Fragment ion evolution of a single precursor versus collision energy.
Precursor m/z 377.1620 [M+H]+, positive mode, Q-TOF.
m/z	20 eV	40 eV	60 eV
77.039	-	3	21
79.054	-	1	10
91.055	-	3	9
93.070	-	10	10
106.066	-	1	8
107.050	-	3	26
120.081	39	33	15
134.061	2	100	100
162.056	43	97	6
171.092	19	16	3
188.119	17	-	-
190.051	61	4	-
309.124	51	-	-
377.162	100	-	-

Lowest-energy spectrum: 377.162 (C21H21N4O3+) on top. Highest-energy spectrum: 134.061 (C8H8NO+) on top.
{"fragments": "309.124 C18H17N2O3+, 190.051 C10H8NO3+, 188.119 C11H14N3+, 171.092 C11H11N2+, 162.056 C9H8NO2+, 134.061 C8H8NO+, 120.081 C8H10N+, 107.050 C7H7O+", "formula": "C21H20N4O3", "name": "2-(3-oxo-3,4-dihydro-2H-1,4-benzoxazin-4-yl)-N-({2-[(1H-pyrazol-1-yl)methyl]phenyl}methyl)acetamide", "smiles": "O=C(CN1C(=O)COc2ccccc21)NCc1ccccc1Cn1cccn1"}
